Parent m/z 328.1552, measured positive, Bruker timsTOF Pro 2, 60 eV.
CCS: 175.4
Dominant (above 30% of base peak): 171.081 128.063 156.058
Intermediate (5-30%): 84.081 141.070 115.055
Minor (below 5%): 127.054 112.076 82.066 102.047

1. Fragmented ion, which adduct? [M+H]+
2. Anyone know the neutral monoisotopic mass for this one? 327.1471
3. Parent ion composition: C19H22NO4+
4. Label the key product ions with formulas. 171.081 C12H11O+; 156.058 C11H8O+; 128.063 C10H8+
5. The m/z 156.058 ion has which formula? C11H8O+
6. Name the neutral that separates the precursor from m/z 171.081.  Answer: C7H11NO3
7. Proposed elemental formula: C19H21NO4
8. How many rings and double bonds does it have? 10
9. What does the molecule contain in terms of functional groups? carboxylic acid; amide; methoxy; benzene ring; pyrrolidine
10. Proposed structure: COc1ccc2cccc(CC(=O)N3CCC(C)(C(=O)O)C3)c2c1
